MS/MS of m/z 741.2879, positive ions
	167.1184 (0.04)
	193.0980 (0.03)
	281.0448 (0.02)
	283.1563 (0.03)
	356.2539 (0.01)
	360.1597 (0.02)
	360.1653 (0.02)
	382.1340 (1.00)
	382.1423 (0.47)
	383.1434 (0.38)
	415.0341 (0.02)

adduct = [2M+Na]+
neutral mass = 359.1481
formula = C18H21N3O5
precursor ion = C36H42N6NaO10+
smiles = CNC(=O)C12CCOCC1CN(C(=O)c1cccc3c1oc(=O)n3C)C2
instrument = Bruker timsTOF Pro 2
collision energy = 20/40/60 eV combined
ccs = 257.3
